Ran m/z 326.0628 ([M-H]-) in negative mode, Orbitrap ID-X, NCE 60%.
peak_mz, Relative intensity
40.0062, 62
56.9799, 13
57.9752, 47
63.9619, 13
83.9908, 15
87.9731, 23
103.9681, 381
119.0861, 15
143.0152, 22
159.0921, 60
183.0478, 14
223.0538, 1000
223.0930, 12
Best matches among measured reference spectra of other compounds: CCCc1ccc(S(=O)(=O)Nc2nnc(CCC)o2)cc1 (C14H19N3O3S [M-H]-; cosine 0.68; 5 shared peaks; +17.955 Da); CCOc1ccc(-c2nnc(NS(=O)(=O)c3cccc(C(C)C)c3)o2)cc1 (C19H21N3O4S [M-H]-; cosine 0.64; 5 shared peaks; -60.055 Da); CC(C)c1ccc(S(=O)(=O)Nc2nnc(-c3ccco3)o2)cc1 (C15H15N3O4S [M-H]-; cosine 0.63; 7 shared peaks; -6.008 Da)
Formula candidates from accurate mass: C8H9F4N7O3 (-0.7 ppm), C13H17N3O3S2 (-3.2 ppm), C7H13F4N3O7 (+3.4 ppm), C16H11ClFN5 (+4.2 ppm); 39 CHNOPSFCl formulas within 5 ppm
Neutral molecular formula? C13H17N3O3S2
So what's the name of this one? N-[5-(methoxymethyl)-1,3,4-thiadiazol-2-yl]-2,4,6-trimethylbenzenesulfonamide
Write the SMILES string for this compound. COCc1nnc(NS(=O)(=O)c2c(C)cc(C)cc2C)s1
